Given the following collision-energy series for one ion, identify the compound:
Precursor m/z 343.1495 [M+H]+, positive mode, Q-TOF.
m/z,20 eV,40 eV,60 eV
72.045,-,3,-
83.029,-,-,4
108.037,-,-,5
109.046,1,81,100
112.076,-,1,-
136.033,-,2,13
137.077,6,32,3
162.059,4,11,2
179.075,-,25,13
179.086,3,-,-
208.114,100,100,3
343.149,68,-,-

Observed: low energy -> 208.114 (C12H15FNO+) base peak; high energy -> 109.046 (C7H6F+) base peak.
1. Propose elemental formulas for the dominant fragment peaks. 208.114 C12H15FNO+; 162.059 C6H12NO2S+; 137.077 C9H10F+; 136.033 C8H5FO+; 109.046 C7H6F+
2. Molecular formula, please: C16H23FN2O3S
3. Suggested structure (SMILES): CCC(C(=O)NCCN1CCS(=O)(=O)CC1)c1ccc(F)cc1
4. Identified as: N-[2-(1,1-dioxo-1lambda6-thiomorpholin-4-yl)ethyl]-2-(4-fluorophenyl)butanamide
